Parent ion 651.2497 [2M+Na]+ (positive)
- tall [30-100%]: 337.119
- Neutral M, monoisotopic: 314.1300
- Deduce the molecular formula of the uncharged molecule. C14H22N2O4S
- Equivalents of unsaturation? 5
- Which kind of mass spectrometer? Bruker timsTOF Pro 2
- Energy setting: 20/40/60 eV combined
- Collision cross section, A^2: 239.2
